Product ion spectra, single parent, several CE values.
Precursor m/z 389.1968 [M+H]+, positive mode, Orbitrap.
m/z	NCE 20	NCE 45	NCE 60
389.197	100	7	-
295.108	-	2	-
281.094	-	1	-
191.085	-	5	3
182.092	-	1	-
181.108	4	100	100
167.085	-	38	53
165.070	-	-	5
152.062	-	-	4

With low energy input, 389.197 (C23H25N4O2+) is the prominent product ion; with high energy input, 181.108 (C8H13N4O+) is.
fragments: 181.108 C8H13N4O+, 167.085 C13H11+
formula: C23H24N4O2
smiles: O=C(CC(c1ccccc1)c1ccccc1)Nc1cc(N2CCOCC2)ncn1
